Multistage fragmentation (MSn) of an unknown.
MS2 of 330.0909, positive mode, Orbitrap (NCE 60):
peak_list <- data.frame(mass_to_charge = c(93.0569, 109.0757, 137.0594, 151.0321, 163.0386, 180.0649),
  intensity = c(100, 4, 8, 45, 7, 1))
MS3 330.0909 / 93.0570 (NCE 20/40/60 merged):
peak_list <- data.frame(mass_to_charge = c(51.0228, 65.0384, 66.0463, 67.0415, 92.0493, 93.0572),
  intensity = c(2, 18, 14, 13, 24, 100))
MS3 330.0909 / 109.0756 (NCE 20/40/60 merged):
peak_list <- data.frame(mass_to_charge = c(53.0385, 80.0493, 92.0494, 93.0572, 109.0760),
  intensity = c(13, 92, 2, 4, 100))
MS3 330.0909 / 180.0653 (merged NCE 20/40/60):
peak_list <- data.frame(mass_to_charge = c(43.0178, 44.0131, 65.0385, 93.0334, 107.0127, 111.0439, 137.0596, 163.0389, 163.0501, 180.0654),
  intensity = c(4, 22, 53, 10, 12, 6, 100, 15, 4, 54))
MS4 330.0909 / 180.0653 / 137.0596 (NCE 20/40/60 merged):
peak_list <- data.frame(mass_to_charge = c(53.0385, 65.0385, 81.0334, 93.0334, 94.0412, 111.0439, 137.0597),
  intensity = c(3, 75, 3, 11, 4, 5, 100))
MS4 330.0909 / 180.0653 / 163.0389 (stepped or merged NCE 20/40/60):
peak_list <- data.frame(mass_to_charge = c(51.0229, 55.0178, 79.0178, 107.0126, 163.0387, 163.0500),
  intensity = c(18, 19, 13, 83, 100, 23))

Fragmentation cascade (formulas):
C16H16N3O3S+, minus C10H9N2O3S gives C6H7N+
C16H16N3O3S+, minus C10H7NO3S gives C6H9N2+
C16H16N3O3S+, minus C7H6N2S gives C9H10NO3+, minus CHNO gives C8H9O2+
C16H16N3O3S+, minus C7H6N2S gives C9H10NO3+, minus H3N gives C9H7O3+
Q: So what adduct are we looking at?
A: [M+H]+
Q: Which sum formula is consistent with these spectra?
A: C16H15N3O3S
Q: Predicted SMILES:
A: O=C(NC(=S)NCc1cccnc1)c1ccc2c(c1)OCCO2
